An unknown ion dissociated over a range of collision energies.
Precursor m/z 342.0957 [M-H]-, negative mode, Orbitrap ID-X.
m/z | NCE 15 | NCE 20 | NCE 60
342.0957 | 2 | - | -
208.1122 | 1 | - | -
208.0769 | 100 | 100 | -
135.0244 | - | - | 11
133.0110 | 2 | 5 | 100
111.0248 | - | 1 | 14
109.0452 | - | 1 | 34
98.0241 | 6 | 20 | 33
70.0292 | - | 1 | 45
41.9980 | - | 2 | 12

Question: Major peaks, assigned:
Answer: 98.0241 C4H4NO2-; 70.0292 C3H4NO-; 41.9980 CNO-
Question: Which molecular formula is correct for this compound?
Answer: C19H18FNO2S
Question: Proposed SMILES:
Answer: CC(O)(CNC(=O)Cc1ccc(F)cc1)c1cc2ccccc2s1
Question: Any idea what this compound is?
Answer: N-[2-(1-benzothiophen-2-yl)-2-hydroxypropyl]-2-(4-fluorophenyl)acetamide
